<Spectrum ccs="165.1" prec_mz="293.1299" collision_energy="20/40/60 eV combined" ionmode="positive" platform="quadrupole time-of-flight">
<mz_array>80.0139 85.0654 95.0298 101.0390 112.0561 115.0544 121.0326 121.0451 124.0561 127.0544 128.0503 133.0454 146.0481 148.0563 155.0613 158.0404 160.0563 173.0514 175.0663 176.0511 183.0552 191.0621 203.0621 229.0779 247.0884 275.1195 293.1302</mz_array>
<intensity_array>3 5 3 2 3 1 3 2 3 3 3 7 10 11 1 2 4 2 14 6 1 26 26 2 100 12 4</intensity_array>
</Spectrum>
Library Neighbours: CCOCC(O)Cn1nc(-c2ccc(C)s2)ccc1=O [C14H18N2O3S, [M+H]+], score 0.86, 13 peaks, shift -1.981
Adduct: [M+H]+
Formula: C15H17FN2O3
Fragments: 275.1195 C15H16FN2O2+; 247.0884 C13H12FN2O2+; 203.0621 C11H8FN2O+; 191.0621 C10H8FN2O+; 175.0663 C10H8FN2+
Rdbe: 8
Smiles: CCOCC(O)Cn1nc(-c2ccccc2F)ccc1=O
Name: 2-(3-ethoxy-2-hydroxypropyl)-6-(2-fluorophenyl)-2,3-dihydropyridazin-3-one
